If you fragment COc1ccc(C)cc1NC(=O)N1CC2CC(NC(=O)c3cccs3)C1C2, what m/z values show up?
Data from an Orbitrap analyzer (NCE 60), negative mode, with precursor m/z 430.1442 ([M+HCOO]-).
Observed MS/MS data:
strong (>30%): 121.0526
medium (5-30%): 82.9955 41.9980 44.9976 136.0760
weak (<5%): 148.0396
